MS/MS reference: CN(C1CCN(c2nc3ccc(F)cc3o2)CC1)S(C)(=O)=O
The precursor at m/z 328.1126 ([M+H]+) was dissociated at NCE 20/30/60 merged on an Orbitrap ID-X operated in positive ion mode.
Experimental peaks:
55.0541 3 "C4H7+", 67.0540 4 "C5H7+", 70.0649 4 "C4H8N+", 82.0649 2 "C5H8N+", 151.0429 3, 152.0379 2, 165.0459 85 "C8H6FN2O+", 191.0616 23 "C10H8FN2O+", 218.0853 2, 219.0929 100 "C12H12FN2O+", 328.1125 91 "C14H19FN3O3S+"
